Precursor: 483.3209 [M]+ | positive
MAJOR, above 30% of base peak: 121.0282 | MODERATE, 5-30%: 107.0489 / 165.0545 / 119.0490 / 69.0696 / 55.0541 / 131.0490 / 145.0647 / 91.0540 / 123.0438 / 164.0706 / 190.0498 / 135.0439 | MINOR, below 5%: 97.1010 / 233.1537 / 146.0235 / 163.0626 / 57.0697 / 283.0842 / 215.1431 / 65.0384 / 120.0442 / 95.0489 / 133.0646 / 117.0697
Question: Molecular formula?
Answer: C29H43N2O4+
Question: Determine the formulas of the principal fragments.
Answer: 121.0282 C7H5O2+; 119.0490 C8H7O+; 107.0489 C7H7O+
Question: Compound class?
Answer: Anilides
Question: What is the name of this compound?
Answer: Otilonium
Question: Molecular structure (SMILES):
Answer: CC[N+](C)(CC)CCOC(=O)c1ccc(NC(=O)c2ccccc2OCCCCCCCC)cc1
Question: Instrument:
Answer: Orbitrap ID-X
Question: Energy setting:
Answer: NCE 60%
